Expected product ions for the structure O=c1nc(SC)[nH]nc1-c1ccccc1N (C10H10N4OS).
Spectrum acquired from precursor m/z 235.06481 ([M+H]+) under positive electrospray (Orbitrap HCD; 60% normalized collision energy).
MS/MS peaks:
43.02893   20%
46.99483   22%
65.03829   24%
69.00803   16%
74.00558   100%
89.01647   18%
90.03351   31%
92.04918   64%
117.04442   33%
118.05230   16%
119.06008   69%
145.03942   17%
